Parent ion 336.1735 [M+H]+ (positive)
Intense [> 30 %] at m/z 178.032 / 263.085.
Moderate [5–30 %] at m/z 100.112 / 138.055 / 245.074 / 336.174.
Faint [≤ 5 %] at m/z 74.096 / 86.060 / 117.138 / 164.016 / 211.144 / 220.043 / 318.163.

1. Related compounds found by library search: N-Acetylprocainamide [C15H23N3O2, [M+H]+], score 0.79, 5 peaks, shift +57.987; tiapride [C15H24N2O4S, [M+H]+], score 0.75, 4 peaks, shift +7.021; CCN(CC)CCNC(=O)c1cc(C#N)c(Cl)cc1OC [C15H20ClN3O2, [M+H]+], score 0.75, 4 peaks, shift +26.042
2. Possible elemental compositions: C12H26ClN7S (+1.0 ppm), C17H25N3O2S (-1.6 ppm), C12H25F4N3OS (+2.3 ppm), C17H22F5N (-3.0 ppm); 17 CHNOPSFCl formulas within 5 ppm
3. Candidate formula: C17H25N3O2S
4. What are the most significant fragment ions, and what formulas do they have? 263.085 C13H15N2O2S+; 245.074 C13H13N2OS+; 178.032 C9H8NOS+; 138.055 C7H8NO2+; 100.112 C6H14N+
5. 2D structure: CCN(CC)CCNC(=O)CC1CSc2ccccc2NC1=O
6. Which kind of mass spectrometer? Orbitrap ID-X
7. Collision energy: NCE 30
